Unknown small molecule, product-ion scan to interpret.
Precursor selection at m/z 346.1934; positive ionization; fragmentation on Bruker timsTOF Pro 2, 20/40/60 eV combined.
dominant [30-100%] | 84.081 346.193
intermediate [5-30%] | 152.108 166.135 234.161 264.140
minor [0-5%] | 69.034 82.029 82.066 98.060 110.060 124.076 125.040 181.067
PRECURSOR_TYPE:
[M+H]+
Provide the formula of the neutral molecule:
C19H24FN3O2
Proposed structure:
Cc1cnn(C2CCCN(C(=O)CCCOc3cccc(F)c3)C2)c1
Compound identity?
4-(3-fluorophenoxy)-1-[3-(4-methyl-1H-pyrazol-1-yl)piperidin-1-yl]butan-1-one
